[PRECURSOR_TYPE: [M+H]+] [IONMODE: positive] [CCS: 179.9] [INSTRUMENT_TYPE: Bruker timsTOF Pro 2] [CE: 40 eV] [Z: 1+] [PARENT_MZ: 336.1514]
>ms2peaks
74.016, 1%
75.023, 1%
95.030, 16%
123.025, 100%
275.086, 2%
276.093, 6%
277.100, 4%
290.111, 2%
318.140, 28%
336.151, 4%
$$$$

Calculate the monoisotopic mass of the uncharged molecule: 335.1434. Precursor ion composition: C20H19FN3O+. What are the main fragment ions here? 318.140 C20H17FN3+; 276.093 C17H11FN3+; 123.025 C7H4FO+; 95.030 C6H4F+. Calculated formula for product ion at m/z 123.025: C7H4FO+. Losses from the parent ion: H2O (water) to 318.140. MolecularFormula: C20H18FN3O. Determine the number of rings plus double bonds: 13. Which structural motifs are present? amide; benzene ring; imidazole; aryl fluoride. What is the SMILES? O=C(Nc1ccccc1-c1ncc2n1CCCC2)c1ccc(F)cc1.
